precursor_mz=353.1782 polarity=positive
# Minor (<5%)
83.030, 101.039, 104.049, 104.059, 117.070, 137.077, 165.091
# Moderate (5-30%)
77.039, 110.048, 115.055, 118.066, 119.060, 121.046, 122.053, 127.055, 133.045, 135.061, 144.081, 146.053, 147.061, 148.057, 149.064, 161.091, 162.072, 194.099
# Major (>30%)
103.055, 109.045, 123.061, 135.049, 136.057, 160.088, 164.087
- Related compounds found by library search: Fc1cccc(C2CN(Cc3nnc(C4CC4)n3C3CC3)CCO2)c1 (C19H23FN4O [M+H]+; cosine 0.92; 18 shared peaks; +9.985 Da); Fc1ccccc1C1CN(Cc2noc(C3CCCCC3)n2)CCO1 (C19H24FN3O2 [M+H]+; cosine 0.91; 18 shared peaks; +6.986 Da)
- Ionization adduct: [M+H]+
- Mass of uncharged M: 352.1699
- Assigned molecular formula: C20H21FN4O
- Notes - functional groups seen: tertiary amine; benzene ring; morpholine; aryl fluoride
- Deduced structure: Cn1c(CN2CCOC(c3ccc(F)cc3)C2)nnc1-c1ccccc1
- Instrument: Bruker timsTOF Pro 2
- Energy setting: 60 eV
- Collision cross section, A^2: 189.1
